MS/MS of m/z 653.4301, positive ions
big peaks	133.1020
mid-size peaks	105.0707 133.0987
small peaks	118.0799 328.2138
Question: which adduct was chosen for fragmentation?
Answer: [2M+H]+
Question: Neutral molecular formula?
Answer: C19H26N4O
Question: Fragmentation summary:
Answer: 133.1020 C10H13+; 105.0707 C8H9+
Question: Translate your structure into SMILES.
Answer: Cc1[nH]ncc1C(=O)N1CCN(Cc2ccc(C(C)C)cc2)CC1
Question: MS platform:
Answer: Bruker timsTOF Pro 2
Question: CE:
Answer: 60 eV
